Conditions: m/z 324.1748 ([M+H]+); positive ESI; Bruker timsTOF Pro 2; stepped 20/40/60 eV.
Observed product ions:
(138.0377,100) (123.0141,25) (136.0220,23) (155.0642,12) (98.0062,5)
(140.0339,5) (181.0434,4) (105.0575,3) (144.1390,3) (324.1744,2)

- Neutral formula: C16H25N3O2S
- Output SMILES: C1(C(NC(=O)NCC2CCOC2C(C)C)c2nccs2)CC1
